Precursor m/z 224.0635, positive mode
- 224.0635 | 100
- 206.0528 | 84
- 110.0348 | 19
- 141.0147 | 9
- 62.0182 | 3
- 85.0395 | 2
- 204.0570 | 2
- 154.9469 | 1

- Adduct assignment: [M+H]+
- What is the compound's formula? C10H7F2N3O
- Parent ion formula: C10H8F2N3O+
- What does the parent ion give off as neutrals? H2O (water) to 206.0528
- Hydrogen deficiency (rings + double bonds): 8
- Top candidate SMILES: O=C(Nc1ccn[nH]1)c1c(F)cccc1F
- Proper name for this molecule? CRAC intermediate 1
- MS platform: Orbitrap ID-X
- Which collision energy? NCE 20
